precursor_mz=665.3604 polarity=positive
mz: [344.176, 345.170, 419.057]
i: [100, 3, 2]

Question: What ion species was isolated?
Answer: [2M+Na]+
Question: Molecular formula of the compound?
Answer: C17H24FN3O2
Question: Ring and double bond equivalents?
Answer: 7
Question: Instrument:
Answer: Bruker timsTOF Pro 2
Question: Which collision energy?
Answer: 20 eV
Question: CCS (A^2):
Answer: 240.6
